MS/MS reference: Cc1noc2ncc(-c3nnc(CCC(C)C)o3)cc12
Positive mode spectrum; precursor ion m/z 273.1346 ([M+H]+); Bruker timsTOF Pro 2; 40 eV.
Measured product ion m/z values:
78.0344; 12 / 81.0701; 38 / 105.0451; 26 / 119.0245; 13 / 131.0484; 31 / 133.0401; 96 / 134.0241; 20 / 134.0374; 15 / 148.0272; 17 / 160.0386; 20
161.0352; 100 / 175.0620; 69
